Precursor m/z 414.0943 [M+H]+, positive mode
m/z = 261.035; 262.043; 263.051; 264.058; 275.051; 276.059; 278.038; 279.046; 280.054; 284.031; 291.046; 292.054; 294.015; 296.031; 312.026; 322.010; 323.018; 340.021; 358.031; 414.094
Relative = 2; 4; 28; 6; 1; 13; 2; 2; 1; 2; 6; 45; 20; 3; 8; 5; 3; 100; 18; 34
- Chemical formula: C20H19N3O3S2
- Key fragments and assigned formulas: 358.031 C16H12N3O3S2+; 340.021 C16H10N3O2S2+; 322.010 C16H8N3OS2+; 312.026 C15H10N3OS2+; 294.015 C15H8N3S2+; 292.054 C16H10N3OS+; 276.059 C16H10N3S+; 264.058 C15H10N3S+
- 2D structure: CC(C)(C)S(=O)(=O)c1cc2c(Nc3ccc4scnc4c3)ccnc2cc1O
- MS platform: Orbitrap ID-X
- CE: stepped or merged NCE 20/30/60
